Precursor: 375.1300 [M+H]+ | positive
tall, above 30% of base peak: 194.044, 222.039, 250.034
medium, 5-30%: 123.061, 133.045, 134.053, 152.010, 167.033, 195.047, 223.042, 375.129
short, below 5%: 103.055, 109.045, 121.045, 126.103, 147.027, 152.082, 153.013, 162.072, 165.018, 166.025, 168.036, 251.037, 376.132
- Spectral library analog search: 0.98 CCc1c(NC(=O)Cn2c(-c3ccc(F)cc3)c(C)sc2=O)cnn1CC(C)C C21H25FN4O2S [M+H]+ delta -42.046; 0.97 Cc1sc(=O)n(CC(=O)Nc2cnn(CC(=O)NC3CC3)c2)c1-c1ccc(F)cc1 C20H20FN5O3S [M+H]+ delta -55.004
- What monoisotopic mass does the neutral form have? 374.1213
- Provide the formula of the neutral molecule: C18H19FN4O2S
- Precursor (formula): C18H20FN4O2S+
- Canonical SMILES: CCc1nn(C)cc1NC(=O)Cn1c(-c2ccc(F)cc2)c(C)sc1=O
- Which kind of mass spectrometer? Bruker timsTOF Pro 2
- Collision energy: 20/40/60 eV combined
